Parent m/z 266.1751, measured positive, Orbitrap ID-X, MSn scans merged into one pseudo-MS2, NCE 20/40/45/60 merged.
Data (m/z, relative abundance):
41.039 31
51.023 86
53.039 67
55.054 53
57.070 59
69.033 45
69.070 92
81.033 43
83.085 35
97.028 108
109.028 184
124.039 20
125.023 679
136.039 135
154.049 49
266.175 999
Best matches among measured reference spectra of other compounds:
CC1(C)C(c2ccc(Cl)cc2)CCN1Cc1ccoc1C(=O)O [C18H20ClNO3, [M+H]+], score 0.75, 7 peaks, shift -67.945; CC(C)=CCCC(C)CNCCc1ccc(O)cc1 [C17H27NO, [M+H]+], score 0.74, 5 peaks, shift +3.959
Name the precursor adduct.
[M+H]+
Composition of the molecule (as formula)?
C15H23NO3
What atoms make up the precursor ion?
C15H24NO3+
Peak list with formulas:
136.039 C7H6NO2+; 125.023 C6H5O3+; 109.028 C6H5O2+
Propose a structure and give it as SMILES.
CC(C)(C)CC1CCCN1Cc1ccoc1C(=O)O
